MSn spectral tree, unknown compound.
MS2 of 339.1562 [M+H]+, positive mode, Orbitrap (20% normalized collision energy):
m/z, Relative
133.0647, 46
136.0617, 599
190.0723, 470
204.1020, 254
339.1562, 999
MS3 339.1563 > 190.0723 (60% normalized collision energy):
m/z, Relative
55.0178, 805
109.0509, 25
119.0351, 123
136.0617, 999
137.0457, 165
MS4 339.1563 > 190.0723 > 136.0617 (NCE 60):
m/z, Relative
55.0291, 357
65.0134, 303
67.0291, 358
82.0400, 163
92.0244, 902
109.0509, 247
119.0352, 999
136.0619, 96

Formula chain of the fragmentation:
C17H19N6O2+ -(C9H11NO)-> C8H8N5O+ -(C3H2O)-> C5H6N5+
{"formula": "C17H18N6O2", "smiles": "c1(N)ncnc2c1ncn2CCC(=O)NC1COc2ccccc2C1"}
